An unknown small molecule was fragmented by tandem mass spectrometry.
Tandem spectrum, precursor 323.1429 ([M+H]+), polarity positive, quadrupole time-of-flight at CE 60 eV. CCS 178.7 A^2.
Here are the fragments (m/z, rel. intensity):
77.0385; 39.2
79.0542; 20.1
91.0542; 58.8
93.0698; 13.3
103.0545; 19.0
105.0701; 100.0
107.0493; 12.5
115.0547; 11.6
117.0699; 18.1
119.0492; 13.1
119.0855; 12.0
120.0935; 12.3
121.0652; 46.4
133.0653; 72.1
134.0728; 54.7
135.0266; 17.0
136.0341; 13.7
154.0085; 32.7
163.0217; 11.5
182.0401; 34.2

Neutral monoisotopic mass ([M+H]+): 323.1429 - 1.0073 = 322.1356 Da
Got 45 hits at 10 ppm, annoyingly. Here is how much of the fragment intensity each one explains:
C16H22N2O3S +1.6 ppm, 100%
C10H23N6O2PS +4.8 ppm, 96%
C9H19FN8O2S +6.4 ppm, 96%
Fragment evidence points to C16H22N2O3S; deviation +1.6 ppm, 7 rings plus double bonds.
The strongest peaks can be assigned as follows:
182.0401 C9H10O2S+, loss of C7H13N2O
121.0652 C8H9O+, loss of C8H14N2O2S
105.0701 C8H9+, loss of C8H14N2O3S
91.0542 C7H7+, loss of C9H16N2O3S
77.0385 C6H5+, loss of C10H18N2O3S; phenyl
These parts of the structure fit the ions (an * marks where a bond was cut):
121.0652 *c1ccc(OCC)c(*)c1
Conclusion: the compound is CCOc1ccc(S(=O)(=O)n2cnc(C)c2)cc1C(C)(C)C, formula C16H22N2O3S.
